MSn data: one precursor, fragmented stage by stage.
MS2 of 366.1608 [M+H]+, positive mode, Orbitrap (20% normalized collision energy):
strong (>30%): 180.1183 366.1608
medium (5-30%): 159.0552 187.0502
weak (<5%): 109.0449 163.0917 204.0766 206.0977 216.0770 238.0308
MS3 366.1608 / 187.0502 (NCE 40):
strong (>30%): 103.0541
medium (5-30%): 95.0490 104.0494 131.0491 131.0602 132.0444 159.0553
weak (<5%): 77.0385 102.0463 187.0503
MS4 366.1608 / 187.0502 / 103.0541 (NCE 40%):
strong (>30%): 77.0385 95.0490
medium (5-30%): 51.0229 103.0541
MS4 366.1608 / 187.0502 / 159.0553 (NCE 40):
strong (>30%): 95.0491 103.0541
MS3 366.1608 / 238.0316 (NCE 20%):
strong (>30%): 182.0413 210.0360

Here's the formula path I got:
C21H21FN3O2+, minus C11H14FN gives C10H7N2O2+, minus C2N2O2 gives C8H7+
C21H21FN3O2+, minus C11H14FN gives C10H7N2O2+, minus CO gives C9H7N2O+
Best-fit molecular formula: C21H20FN3O2
Annotation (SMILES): O=C(Cc1n[nH]c(=O)c2ccccc12)N1CCCC1Cc1ccc(F)cc1
